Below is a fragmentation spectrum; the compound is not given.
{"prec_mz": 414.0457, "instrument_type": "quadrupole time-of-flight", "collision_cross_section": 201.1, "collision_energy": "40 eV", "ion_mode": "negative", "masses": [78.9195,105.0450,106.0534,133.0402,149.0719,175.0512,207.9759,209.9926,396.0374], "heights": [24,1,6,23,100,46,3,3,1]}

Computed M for [M-H]-: 414.0457 + 1.0073 = 415.0530
Allowing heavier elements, C19H18BrN3O3 fits at -0.4 ppm (RDBE 12).
MS2 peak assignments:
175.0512 C9H7N2O2-, loss of C10H10BrNO
149.0719 C8H9N2O-, loss of C11H8BrNO2
133.0402 C7H5N2O-, loss of C12H12BrNO2
106.0534 C6H6N2-, loss of C13H11BrNO3
78.9195 Br-, loss of C19H17N3O3; bromide
Fragment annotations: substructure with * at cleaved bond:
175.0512 *C(=O)Nc1ccc(NC(C)=O)cc1
149.0719 *Nc1ccc(NC(C)=O)cc1
106.0534 *Nc1ccc(N*)cc1
Formula C19H18BrN3O3 - structure CC(=O)Nc1ccc(NC(=O)C(=O)N2CCc3cc(Br)ccc3C2)cc1.
